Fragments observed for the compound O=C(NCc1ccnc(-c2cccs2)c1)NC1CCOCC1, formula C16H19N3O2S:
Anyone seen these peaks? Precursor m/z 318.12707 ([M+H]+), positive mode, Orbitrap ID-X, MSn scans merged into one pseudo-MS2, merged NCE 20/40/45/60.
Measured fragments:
130.06507 5
143.07291 3
173.02942 3 C10H7NS+
174.03727 11 C10H8NS+
175.04509 49 C10H9NS+
189.04814 3 C10H9N2S+
217.04318 100 C11H9N2OS+
318.12685 32 C16H20N3O2S+
